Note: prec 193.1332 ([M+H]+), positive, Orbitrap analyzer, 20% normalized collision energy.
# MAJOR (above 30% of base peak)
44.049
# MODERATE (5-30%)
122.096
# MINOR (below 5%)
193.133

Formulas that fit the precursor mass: C11H16N2O (-1.8 ppm). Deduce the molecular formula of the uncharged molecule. C11H16N2O. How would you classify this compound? Xylenes. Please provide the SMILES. Cc1cccc(C)c1NC(=O)C(C)N. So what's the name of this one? tocainide.
